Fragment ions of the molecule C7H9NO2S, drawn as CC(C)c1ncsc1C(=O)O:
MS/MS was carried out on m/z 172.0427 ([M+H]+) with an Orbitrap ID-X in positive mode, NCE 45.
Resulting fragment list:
ProductMz  intensity  Ion
================================
55.054     47
58.995     116
62.006     172
65.038     139
83.049     278
83.990     72         C3H2NS+
86.006     274        C3H4NS+
93.057     50
99.026     359
110.060    50
111.044    48
112.022    990        C5H6NS+
113.029    1000       C5H7NS+
126.037    86         C6H8NS+
128.053    507        C6H10NS+
129.996    49         C4H4NO2S+
138.001    137        C6H4NOS+
156.011    351        C6H6NO2S+
157.019    465        C6H7NO2S+
172.043    544        C7H10NO2S+
